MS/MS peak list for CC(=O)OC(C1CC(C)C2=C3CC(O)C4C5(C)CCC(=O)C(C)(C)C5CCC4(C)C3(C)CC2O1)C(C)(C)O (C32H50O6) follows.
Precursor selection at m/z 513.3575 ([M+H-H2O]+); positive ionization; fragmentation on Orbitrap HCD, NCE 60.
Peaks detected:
55.054 35% <C4H7+>; 81.069 42% <C6H9+>; 83.049 41% <C5H7O+>; 93.069 52% <C7H9+>; 95.085 51% <C7H11+>; 105.069 76% <C8H9+>; 107.085 85% <C8H11+>; 109.101 53% <C8H13+>; 119.085 100% <C9H11+>; 121.101 77% <C9H13+>; 131.085 43% <C10H11+>; 133.101 93% <C10H13+>; 145.101 94% <C11H13+>; 147.116 53% <C11H15+>; 157.101 55% <C12H13+>; 159.116 78% <C12H15+>; 171.116 35% <C13H15+>; 173.132 48% <C13H17+>; 185.132 46% <C14H17+>; 187.148 69% <C14H19+>
